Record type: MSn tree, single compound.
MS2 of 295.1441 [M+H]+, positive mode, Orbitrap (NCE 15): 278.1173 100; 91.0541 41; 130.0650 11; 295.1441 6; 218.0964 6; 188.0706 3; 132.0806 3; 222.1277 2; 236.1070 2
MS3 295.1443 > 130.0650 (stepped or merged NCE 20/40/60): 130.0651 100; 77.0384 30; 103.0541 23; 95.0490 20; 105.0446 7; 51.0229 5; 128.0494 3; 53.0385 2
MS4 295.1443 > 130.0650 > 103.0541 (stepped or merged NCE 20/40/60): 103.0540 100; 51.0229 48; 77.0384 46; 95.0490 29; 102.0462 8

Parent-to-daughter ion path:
C18H19N2O2+ -(C9H11NO2)-> C9H8N+ -(CHN)-> C8H7+
1. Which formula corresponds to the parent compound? C18H18N2O2
2. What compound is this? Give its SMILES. NC(Cc1c[nH]c2ccccc12)C(=O)OCc1ccccc1
3. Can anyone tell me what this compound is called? L-Tryptophan benzyl ester
